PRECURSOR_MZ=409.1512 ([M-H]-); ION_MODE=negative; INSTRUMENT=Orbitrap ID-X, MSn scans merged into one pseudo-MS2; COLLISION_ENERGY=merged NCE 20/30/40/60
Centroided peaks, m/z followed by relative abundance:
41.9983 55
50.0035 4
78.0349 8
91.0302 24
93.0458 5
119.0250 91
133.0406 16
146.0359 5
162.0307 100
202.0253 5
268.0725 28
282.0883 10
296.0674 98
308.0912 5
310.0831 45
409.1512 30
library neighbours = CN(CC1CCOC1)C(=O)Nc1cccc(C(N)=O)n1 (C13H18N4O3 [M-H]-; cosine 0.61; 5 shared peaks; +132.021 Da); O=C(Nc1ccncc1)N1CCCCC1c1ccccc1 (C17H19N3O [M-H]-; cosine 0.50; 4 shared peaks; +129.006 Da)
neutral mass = 410.1590
formula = C21H22N4O5
fragments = 296.0674 C15H10N3O4-; 162.0307 C7H4N3O2-; 41.9983 CNO-
diagnostic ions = 41.9983 = cyanate
rdbe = 13
smiles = CC(C)(C)NC(=O)Cn1c(=O)n(Cc2ccc3c(c2)OCO3)c(=O)c2ncccc21
